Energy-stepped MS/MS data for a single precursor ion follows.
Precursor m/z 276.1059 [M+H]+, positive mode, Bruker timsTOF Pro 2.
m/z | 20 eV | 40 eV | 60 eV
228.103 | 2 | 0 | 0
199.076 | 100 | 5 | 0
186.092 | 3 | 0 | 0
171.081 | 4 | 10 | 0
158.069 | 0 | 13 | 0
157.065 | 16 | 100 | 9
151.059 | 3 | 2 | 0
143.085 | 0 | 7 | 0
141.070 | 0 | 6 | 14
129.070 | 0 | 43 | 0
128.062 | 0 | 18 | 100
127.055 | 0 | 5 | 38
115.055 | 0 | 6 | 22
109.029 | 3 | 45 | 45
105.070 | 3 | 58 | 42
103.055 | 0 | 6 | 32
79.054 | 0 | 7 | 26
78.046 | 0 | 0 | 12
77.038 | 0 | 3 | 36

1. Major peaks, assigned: 199.076 C13H11O2+; 109.029 C6H5O2+; 105.070 C8H9+; 103.055 C8H7+; 79.054 C6H7+; 78.046 C6H6+; 77.038 C6H5+
2. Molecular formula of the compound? C15H17NO2S
3. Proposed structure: CSCc1cccc(CNC(=O)c2ccoc2C)c1
